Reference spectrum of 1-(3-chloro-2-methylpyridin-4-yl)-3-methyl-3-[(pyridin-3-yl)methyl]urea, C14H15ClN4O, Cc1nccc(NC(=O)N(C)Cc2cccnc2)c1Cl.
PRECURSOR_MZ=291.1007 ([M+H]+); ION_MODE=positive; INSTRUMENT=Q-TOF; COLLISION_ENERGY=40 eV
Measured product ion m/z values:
S (30-100%): 92.0501 [C6H6N+], 169.0172 [C7H6ClN2O+] | M (5-30%): 94.0657 [C6H8N+], 144.0218 | W (0-5%): 65.0389
Collision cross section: 164.9
